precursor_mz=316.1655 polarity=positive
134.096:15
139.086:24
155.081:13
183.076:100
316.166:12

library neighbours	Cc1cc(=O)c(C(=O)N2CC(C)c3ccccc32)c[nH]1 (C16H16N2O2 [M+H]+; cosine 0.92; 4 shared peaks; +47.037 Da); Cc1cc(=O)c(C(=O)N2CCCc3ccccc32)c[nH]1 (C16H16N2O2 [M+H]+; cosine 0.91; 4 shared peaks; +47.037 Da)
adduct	[M+H]+
candidate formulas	C17H21N3O3 (-0.2 ppm), C11H22N7O2P (+3.1 ppm), C14H22FN3O4 (-3.8 ppm), C10H18FN9O2 (+4.7 ppm); 16 CHNOPSFCl formulas within 5 ppm
formula	C17H21N3O3
smiles	CC1Cc2ccccc2N1C(=O)CCCN1C(=O)CN(C)C1=O
instrument	Orbitrap ID-X
collision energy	20% (normalized)
